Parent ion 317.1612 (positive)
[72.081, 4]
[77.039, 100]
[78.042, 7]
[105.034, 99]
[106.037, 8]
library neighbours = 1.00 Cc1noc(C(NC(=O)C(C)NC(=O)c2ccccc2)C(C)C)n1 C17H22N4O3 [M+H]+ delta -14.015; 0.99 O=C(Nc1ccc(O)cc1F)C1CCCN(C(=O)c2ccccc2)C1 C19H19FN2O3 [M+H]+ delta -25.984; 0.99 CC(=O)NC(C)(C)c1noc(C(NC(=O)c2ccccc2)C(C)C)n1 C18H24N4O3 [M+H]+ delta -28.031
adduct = [M+H]+
neutral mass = 316.1535
formula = C16H20N4O3
precursor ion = C16H21N4O3+
fragments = 105.034 C7H5O+; 77.039 C6H5+; 72.081 C4H10N+
diagnostic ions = 105.034 = benzoyl, 77.039 = phenyl
groups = amide, benzene ring
smiles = Cc1noc(C(NC(=O)CNC(=O)c2ccccc2)C(C)C)n1
instrument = Bruker timsTOF Pro 2
collision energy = 60 eV
ccs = 172.1
